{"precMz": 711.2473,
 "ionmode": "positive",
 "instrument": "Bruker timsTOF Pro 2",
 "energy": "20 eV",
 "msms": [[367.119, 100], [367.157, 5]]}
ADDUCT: [2M+Na]+
FORMULA: C17H20N4O2S
